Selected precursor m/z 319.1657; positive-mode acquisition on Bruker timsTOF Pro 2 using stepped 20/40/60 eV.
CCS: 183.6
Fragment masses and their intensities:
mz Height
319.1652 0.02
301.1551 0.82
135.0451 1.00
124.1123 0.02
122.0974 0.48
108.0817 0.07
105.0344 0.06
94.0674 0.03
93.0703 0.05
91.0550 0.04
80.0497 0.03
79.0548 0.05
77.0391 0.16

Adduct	[M+H]+
Neutral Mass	318.1580
Precursor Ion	C17H23N2O4+
Fragments	301.1551 C17H21N2O3+, 135.0451 C8H7O2+, 122.0974 C8H12N+, 108.0817 C7H10N+, 77.0391 C6H5+
Neutral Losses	H2O (water) to 301.1551
Diagnostic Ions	135.0451 = methylenedioxybenzyl or methoxybenzoyl, 91.0550 = benzyl/tropylium, 77.0391 = phenyl
Formula	C17H22N2O4
Rdbe	8
Groups	amide, alcohol, tertiary amine, benzene ring, pyrrolidine
Smiles	OC1(C2CC2)CCN(CC(=O)NCc2ccc3c(c2)OCO3)C1
